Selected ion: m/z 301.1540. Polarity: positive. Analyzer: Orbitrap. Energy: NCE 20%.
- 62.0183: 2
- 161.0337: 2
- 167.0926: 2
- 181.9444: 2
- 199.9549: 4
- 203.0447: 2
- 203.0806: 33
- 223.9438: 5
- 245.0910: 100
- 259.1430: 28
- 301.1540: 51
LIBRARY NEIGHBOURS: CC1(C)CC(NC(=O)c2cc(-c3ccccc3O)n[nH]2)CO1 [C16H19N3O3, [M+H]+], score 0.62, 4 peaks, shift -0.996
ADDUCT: [M+H]+
NEUTRAL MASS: 300.1465
FORMULA: C12H21ClN6O
FRAGMENTS: 259.1430 C10H20ClN6+; 245.0910 C8H14ClN6O+; 203.0806 C6H12ClN6+
NEUTRAL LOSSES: C2H2O (ketene) to 259.1430, C4H8 (butene) to 245.0910
SMILES: CCCCN(NC(C)=O)c1nc(Cl)nc(NC(C)C)n1
NAME: Acetic acid N'-butyl-N'-(4-chloro-6-isopropylamino-[1,3,5]triazin-2-yl)-hydrazide
